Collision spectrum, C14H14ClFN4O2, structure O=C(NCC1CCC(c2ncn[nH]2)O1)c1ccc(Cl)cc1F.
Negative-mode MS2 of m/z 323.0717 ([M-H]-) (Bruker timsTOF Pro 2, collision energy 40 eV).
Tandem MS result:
strong (>30%): 108.057 [C5H6N3-] 128.992 [C6H3ClF-]
medium (5-30%): 91.055 108.985 [C6H2Cl-] 130.052 151.008 164.073 166.008 190.089 [C11H12NO2-] 193.070
weak (<5%): 81.035 [C5H5O-] 108.989 118.069 151.004 285.059
